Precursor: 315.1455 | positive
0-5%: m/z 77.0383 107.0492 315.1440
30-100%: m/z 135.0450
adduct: [M+H]+
formula: C16H18N4O3
diagnostic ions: 135.0450 = methylenedioxybenzyl or methoxybenzoyl
smiles: COc1ccc(C(=O)NCCNC(=O)c2cncnc2C)cc1
instrument: Bruker timsTOF Pro 2
collision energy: 20 eV
ccs: 179.1
